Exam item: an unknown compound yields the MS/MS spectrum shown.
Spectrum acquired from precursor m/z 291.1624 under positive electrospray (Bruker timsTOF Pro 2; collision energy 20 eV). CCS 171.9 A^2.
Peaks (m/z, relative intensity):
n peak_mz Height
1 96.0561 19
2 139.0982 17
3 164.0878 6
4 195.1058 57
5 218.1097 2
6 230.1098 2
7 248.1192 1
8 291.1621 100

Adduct [M+H]+ -> M = 291.1624 - 1.0073 = 290.1551 Da
Of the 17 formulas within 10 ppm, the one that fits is C15H19FN4O (+2.9 ppm, RDBE 8).
Subformula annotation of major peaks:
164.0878 C10H11FN+, loss of C5H9N3O
139.0982 C6H11N4+, loss of C9H9FO
96.0561 C4H6N3+, loss of C11H14FNO
Substructure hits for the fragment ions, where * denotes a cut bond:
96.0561 *Cc1cnn(C)n1
Record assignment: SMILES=Cc1cc(C2CN(Cc3cnn(C)n3)CCO2)ccc1F; formula=C15H19FN4O
